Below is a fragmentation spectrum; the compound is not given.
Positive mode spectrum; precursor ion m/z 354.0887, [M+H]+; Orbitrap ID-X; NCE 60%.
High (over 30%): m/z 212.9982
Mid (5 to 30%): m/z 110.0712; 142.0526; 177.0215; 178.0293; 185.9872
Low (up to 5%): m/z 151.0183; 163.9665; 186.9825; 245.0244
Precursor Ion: C15H18Cl2N5O+
Formula: C15H17Cl2N5O
Groups: methoxy, aniline nitrogen, pyridine, pyrrolidine, aryl chloride
Smiles: COC1CC(c2nnc3n2CCC3)N(c2ncc(Cl)cc2Cl)C1
